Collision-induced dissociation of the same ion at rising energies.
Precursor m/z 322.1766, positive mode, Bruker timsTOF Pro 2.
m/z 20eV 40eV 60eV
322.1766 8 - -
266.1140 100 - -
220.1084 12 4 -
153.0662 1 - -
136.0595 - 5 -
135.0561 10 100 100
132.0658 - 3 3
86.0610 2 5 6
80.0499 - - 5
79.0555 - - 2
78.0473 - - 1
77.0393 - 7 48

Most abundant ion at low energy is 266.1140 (C12H16N3O4+); at high energy it is 135.0561 (C7H7N2O+).
Q: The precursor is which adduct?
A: [M+H]+
Q: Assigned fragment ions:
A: 266.1140 C12H16N3O4+, 220.1084 C11H14N3O2+, 135.0561 C7H7N2O+
Q: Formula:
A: C16H23N3O4
Q: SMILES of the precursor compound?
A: CC(C)(C)n1nc(C(=O)N2CCOC(C(=O)O)C2)cc1C1CC1
Q: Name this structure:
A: 4-(1-tert-butyl-5-cyclopropyl-1H-pyrazole-3-carbonyl)morpholine-2-carboxylic acid
